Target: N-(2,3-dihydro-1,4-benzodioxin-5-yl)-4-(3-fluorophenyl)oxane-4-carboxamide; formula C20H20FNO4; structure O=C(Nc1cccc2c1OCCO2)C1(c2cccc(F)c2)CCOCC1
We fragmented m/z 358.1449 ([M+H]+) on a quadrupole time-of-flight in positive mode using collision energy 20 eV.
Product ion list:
109.046:2; 135.062:4; 149.077:4; 152.071:10; 161.077:7; 179.088:100; 358.146:18
